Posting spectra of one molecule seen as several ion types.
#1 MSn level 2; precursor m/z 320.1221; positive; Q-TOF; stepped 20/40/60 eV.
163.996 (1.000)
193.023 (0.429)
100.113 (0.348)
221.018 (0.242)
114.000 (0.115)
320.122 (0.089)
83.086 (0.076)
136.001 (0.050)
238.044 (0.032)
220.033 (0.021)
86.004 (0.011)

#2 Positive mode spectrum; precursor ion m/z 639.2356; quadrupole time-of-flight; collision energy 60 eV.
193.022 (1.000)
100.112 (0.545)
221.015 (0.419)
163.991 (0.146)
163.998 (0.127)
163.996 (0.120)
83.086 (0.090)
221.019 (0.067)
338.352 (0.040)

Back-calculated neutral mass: 319.1148 from 320.1221 as [M+H]+, 319.1142 from 639.2356 as [2M+H]+.
State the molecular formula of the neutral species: C13H16F3N3O3
Label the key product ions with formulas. from the [2M+H]+ precursor, 193.022 C6H4F3N2O2+, 163.996 C5HF3NO2+, 100.112 C6H14N+, 83.086 C6H11+
Which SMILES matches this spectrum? O=C(CNC(=O)c1ncoc1C(F)(F)F)NC1CCCCC1
